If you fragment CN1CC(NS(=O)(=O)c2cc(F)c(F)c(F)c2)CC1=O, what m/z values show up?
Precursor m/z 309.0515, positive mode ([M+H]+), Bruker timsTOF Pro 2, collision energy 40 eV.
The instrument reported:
Strong (>30%)	98.0606 [C5H8NO+], 131.0105 [C6H2F3+]
Medium (5-30%)	70.0653 [C4H8N+], 159.0174, 72.0687 [C3H8N2+], 194.9731 [C6H2F3O2S+]
Weak (<5%)	68.0506 [C4H6N+], 71.0603 [C3H7N2+]
